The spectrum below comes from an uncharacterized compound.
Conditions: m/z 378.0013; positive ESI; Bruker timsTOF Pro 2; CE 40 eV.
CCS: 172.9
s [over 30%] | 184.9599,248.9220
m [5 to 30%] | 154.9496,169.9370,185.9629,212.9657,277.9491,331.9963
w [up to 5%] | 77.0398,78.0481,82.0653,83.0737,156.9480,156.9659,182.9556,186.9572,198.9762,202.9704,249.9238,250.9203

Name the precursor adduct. [M+H]+
Neutral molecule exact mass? 376.9933
Assign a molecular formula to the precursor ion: C13H17BrNO5S+
Major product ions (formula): 331.9963 C12H15BrNO3S+, 277.9491 C8H9BrNO3S+, 248.9220 C7H6BrO3S+, 184.9599 C7H6BrO+, 169.9370 C6H3BrO+
Give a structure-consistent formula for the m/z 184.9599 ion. C7H6BrO+
What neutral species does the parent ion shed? CH2O2 (formic acid (or H2O + CO)) to 331.9963
Which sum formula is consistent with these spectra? C13H16BrNO5S
Calc. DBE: 6
Which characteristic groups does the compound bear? carboxylic acid, methoxy, sulfonamide, benzene ring, piperidine, aryl bromide
Resolved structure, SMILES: COc1cc(Br)cc(S(=O)(=O)N2CCCC(C(=O)O)C2)c1
Record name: 1-(3-bromo-5-methoxybenzenesulfonyl)piperidine-3-carboxylic acid
